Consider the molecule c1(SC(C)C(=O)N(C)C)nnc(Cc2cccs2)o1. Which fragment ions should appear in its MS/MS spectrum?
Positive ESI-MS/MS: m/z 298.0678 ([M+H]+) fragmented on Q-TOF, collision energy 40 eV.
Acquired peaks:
LOW ABUNDANCE [0-5%] at m/z 99.007, 102.001, 103.054, 104.054 [C4H10NS+], 131.050.
LESS ABUNDANT [5-30%] at m/z 70.065 [C4H8N+], 72.045 [C3H6NO+], 100.076 [C5H10NO+], 109.011, 132.049 [C5H10NOS+], 137.042.
ABUNDANT [30-100%] at m/z 72.081 [C4H10N+], 97.011 [C5H5S+].
